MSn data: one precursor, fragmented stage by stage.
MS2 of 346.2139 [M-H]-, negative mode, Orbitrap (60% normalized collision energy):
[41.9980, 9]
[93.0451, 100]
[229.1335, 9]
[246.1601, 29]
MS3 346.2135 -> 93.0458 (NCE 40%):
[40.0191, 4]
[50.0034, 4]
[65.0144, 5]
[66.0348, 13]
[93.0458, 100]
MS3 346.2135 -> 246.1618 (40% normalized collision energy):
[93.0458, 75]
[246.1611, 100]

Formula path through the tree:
C19H28N3O3- -(C14H23NO3)-> C5H5N2-
C19H28N3O3- -(C5H8O2)-> C14H20N3O-
Chemical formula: C19H29N3O3
Putative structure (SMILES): CC(NC(=O)OC(C)(C)C)C1CCC(C(=O)Nc2ccncc2)CC1
